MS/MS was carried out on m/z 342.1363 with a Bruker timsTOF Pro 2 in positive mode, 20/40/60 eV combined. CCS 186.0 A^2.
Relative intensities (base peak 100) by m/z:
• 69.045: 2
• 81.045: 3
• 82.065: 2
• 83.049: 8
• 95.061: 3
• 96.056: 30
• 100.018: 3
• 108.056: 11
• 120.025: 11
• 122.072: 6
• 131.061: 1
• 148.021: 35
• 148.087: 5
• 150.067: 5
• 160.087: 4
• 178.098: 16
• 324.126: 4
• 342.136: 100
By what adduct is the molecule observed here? [M+H]+. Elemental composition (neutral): C17H16FN5O2. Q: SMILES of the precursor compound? N#Cc1cc(C(=O)NC2CCOCC2Nc2ccncn2)ccc1F.
